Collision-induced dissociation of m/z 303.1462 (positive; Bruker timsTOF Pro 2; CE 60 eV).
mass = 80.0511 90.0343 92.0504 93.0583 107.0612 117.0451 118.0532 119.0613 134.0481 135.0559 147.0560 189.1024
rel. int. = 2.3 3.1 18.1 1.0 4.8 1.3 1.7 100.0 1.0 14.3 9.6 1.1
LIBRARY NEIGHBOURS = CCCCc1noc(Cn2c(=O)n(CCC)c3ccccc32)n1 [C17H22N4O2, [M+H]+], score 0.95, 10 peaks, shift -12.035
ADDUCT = [M+H]+
NEUTRAL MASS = 302.1379
CANDIDATE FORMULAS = C13H23N2O4P (-2.1 ppm), C15H18N4O3 (+3.4 ppm), C11H23FO8 (+4.1 ppm), C13H20F2N4S (+4.1 ppm), C12H22ClF3N2O (+5.5 ppm); 32 CHNOPSFCl formulas within 10 ppm
FORMULA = C15H18N4O3
FRAGMENTS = 147.0560 C8H7N2O+, 135.0559 C7H7N2O+, 119.0613 C7H7N2+, 107.0612 C6H7N2+
GROUPS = methoxy, benzene ring, imidazole
SMILES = CCCn1c(=O)n(Cc2nc(COC)no2)c2ccccc21
NAME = 1-{[3-(methoxymethyl)-1,2,4-oxadiazol-5-yl]methyl}-3-propyl-2,3-dihydro-1H-1,3-benzodiazol-2-one
